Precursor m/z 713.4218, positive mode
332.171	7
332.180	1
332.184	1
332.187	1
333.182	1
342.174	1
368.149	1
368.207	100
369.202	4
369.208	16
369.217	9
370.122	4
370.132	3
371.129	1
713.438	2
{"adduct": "[2M+Na]+", "formula": "C18H27N5O2", "precursor_ion": "C36H54N10NaO4+", "fragments": "368.207 C18H27N5NaO2+", "instrument": "Bruker timsTOF Pro 2", "collision_energy": "20 eV", "ccs": "265.6"}
